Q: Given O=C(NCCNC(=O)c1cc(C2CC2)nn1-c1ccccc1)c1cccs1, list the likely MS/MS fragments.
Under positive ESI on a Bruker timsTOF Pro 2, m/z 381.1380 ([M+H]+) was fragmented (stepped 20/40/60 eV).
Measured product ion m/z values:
> 30 %: [110.990 [C5H3OS+], 154.033 [C7H8NOS+], 211.087 [C13H11N2O+], 253.145 [C15H17N4+], 381.138 [C20H21N4O2S+]]
5–30 %: [143.067, 153.049 [C7H9N2S+], 168.069 [C11H8N2+], 210.103 [C13H12N3+], 254.135, 363.128 [C20H19N4OS+]]
≤ 5 %: [116.050, 129.070, 155.063 [C7H11N2S+], 182.083, 255.132]
